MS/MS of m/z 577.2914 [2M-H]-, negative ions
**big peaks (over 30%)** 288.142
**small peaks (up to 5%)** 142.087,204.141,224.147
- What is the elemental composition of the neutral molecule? C14H21F2NO3
- Major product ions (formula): 288.142 C14H20F2NO3-
- What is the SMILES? O=C(O)CC1CCN(C(=O)C2CCC(F)(F)CC2)CC1
- Which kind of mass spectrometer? Bruker timsTOF Pro 2
- CE: 40 eV
- Collision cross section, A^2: 238.9
